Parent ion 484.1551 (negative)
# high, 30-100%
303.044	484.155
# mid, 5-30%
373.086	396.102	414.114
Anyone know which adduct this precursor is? [M-H]-. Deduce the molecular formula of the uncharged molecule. C24H25ClFN5O3. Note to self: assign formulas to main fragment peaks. 414.114 C20H18ClFN5O2-; 373.086 C21H14ClN4O-. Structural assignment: CN(C)CC=CC(=O)Nc1cc2c(Nc3ccc(F)c(Cl)c3)ncnc2cc1OC1CCOC1. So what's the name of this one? Afatinib. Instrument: Orbitrap ID-X. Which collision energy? NCE 30.
